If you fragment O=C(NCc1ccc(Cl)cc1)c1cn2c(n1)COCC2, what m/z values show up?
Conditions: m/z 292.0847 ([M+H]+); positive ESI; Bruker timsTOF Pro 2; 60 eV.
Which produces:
79.030 [6] "C4H3N2+"
80.014 [2] "C4H2NO+"
89.039 [29] "C7H5+"
90.047 [9] "C7H6+"
99.000 [20]
107.025 [32] "C5H3N2O+"
125.016 [100] "C7H6Cl+"
151.052 [23]
Collision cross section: 174.3
